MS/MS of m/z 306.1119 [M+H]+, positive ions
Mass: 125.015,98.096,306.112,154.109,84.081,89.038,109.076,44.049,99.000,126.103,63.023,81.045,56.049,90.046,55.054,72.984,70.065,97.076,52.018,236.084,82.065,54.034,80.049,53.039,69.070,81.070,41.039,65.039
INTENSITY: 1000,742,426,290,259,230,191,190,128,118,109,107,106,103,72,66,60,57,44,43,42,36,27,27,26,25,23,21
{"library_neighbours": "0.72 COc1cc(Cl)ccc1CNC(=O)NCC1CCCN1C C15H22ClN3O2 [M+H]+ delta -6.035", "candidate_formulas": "C14H16ClN5O (+0.9 ppm), C13H16N5O2P (+1.5 ppm), C14H15F4NO2 (+2.4 ppm), C14H18F3NOS (-4.9 ppm); 23 CHNOPSFCl formulas within 5 ppm", "formula": "C14H16ClN5O", "fragments": "154.109 C6H12N5+, 125.015 C7H6Cl+, 98.096 C6H12N+", "smiles": "c1cc(Cl)cc(CC(=O)N2CCCC(c3nn[nH]n3)C2)c1", "instrument": "Orbitrap ID-X, MSn scans merged into one pseudo-MS2", "collision_energy": "NCE 20/30/40/60 merged"}
